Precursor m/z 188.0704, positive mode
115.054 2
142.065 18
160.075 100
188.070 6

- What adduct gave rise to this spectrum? [M+H]+
- Formulas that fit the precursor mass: C11H9NO2 (-1.1 ppm), C6H10ClN5 (+3.5 ppm)
- Give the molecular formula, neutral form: C11H9NO2
- Precursor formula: C11H10NO2+
- Chemical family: Organoheterocyclic compounds > Quinolines and derivatives
- Structure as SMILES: Cc1cc(C(=O)O)nc2ccccc12
- MS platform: Orbitrap ID-X
- Collision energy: 30% (normalized)
